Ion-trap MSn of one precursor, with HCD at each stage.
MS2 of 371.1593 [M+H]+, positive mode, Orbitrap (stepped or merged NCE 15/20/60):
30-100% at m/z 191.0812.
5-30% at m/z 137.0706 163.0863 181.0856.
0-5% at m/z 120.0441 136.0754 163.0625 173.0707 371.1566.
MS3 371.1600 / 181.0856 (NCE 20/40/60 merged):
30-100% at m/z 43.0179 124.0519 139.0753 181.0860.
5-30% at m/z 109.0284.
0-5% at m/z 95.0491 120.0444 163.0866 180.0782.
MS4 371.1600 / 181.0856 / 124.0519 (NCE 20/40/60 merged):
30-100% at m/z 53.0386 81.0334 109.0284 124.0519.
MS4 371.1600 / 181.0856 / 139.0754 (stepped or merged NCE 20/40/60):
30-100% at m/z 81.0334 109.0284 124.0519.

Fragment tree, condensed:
C20H23N2O5+, minus C10H10N2O2 gives C10H13O3+, minus C3H5O gives C7H8O2+
C20H23N2O5+, minus C10H10N2O2 gives C10H13O3+, minus C2H2O gives C8H11O2+
Formula	C20H22N2O5
Smiles	COc1ccc(C(=O)CCNc2ccc3c(c2)OC(C)C(=O)N3)cc1OC
Name	7-{[3-(3,4-dimethoxyphenyl)-3-oxopropyl]amino}-2-methyl-2H-1,4-benzoxazin-3(4H)-one
